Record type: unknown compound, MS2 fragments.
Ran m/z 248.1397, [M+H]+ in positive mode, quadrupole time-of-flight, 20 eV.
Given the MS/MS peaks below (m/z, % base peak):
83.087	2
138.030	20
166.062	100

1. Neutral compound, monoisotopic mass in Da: 247.1321
2. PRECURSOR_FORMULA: C13H18N3O2+
3. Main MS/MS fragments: 166.062 C7H8N3O2+, 138.030 C5H4N3O2+
4. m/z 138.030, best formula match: C5H4N3O2+
5. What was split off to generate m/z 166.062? C6H10
6. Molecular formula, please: C13H17N3O2
7. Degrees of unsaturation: 7
8. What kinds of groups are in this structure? nitrile, pyrimidine
9. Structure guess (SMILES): CCn1cc(C#N)c(=O)n(CC2CCCC2)c1=O
10. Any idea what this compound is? 3-(cyclopentylmethyl)-1-ethyl-2,4-dioxo-1,2,3,4-tetrahydropyrimidine-5-carbonitrile
